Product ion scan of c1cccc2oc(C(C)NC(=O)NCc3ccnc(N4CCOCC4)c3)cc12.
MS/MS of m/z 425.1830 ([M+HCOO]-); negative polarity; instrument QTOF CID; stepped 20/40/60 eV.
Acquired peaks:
-----
96.033 -- 4
119.051 -- 17
160.077 -- 70
177.102 -- 4
273.137 -- 30
336.172 -- 15
379.179 -- 100
425.182 -- 10
-----
Ion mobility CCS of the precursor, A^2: 207.3
